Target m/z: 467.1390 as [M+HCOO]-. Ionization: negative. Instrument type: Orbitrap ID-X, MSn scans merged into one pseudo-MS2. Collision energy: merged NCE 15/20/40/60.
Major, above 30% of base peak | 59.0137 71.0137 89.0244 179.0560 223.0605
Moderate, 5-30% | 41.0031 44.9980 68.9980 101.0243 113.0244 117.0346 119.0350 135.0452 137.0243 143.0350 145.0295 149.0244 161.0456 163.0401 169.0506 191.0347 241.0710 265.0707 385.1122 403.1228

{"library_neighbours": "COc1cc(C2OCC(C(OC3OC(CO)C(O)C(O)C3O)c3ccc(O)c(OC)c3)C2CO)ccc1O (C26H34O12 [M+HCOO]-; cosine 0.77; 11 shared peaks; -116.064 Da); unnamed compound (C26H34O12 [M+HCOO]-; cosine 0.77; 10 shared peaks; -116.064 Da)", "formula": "C17H26O12", "fragments": "223.0605 C11H11O5-, 179.0560 C6H11O6-, 89.0244 C3H5O3-, 71.0137 C3H3O2-, 59.0137 C2H3O2-", "np_class": "Terpenoids; Monoterpenoids; Iridoids monoterpenoids", "smiles": "COC(=O)C1=COC(OC2OC(CO)C(O)C(O)C2O)C2C1(O)CC(O)C2(C)O", "name": "Lamiide", "reported_from": "Phyla dulcis, Phlomis linearis and others"}
